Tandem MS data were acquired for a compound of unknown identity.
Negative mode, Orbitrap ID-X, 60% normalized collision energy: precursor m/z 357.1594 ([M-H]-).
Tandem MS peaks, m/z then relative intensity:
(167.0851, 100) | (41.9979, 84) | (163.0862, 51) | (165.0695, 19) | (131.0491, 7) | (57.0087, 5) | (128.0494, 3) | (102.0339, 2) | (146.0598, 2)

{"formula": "C23H22N2O2", "groups": "amide; benzene ring", "smiles": "O=C(CCc1ccccc1)NNC(=O)C(c1ccccc1)c1ccccc1"}
